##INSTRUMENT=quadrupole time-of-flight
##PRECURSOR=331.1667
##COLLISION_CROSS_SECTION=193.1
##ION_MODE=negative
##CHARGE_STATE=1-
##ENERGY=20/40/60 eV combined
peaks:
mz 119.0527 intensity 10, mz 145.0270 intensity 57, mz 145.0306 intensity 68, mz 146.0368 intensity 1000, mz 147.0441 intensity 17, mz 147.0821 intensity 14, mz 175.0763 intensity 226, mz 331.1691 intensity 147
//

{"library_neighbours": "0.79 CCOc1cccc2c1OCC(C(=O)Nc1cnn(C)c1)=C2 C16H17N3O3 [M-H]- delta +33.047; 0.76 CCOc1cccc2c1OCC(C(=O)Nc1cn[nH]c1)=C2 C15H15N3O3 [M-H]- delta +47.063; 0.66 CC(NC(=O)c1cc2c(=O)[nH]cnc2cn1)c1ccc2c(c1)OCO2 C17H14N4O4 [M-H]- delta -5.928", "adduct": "[M-H]-", "candidate_formulas": "C18H24N2O4 (+1.1 ppm), C19H25FN2S (+5.2 ppm), C8H26Cl2N10 (+6.3 ppm), C9H23F3N8S (+6.4 ppm); 36 CHNOPSFCl formulas within 10 ppm", "formula": "C18H24N2O4", "fragments": "175.0763 C11H11O2-; 146.0368 C9H6O2-; 145.0306 C9H5O2-", "rdbe": "8", "smiles": "CCOc1ccc2c(c1)C=C(C(=O)NCCN1CCOCC1)CO2", "name": "6-ethoxy-N-[2-(morpholin-4-yl)ethyl]-2H-chromene-3-carboxamide"}
